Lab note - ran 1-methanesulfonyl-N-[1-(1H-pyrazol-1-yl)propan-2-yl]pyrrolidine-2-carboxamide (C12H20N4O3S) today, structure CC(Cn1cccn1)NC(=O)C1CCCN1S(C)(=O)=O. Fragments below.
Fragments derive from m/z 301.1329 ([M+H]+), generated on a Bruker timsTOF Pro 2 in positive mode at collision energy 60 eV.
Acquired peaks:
70.0656   100; 148.0435   17; 78.9852   4; 95.0607   4; 68.0500   4
86.0602   3; 84.0814   3
